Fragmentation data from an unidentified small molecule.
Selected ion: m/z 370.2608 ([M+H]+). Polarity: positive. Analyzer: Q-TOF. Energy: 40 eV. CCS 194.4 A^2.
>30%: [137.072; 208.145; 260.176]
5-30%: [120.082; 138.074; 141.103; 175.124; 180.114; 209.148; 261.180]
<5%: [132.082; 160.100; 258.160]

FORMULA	C21H31N5O
SMILES	CC(CCN1CCN(c2ccccc2)CC1)NC(=O)N1CCC(C#N)CC1
